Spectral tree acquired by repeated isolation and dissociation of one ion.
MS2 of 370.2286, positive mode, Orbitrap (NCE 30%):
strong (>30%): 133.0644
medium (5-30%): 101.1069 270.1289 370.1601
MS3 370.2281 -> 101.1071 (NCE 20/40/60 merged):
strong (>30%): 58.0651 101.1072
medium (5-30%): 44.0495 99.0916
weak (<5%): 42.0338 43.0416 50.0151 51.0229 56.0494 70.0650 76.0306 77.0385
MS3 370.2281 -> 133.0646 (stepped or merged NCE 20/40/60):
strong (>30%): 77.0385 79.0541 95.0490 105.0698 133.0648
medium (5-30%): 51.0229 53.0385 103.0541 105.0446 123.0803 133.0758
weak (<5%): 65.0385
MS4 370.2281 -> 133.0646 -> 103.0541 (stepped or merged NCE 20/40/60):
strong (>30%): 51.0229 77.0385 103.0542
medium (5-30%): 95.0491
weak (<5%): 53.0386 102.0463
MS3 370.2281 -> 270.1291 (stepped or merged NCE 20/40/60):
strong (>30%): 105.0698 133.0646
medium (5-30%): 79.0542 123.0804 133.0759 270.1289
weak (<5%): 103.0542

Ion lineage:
C22H29FN3O+ -(C17H16FNO)-> C5H13N2+
C22H29FN3O+ -(C13H20FN3)-> C9H9O+ -(CH2O)-> C8H7+
C22H29FN3O+ -(C5H12N2)-> C17H17FNO+
Adduct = [M+H]+
Formula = C22H28FN3O
Smiles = Cc1ccc(C(=O)NCC(c2ccc(F)cc2)N2CCN(C)CC2)cc1C
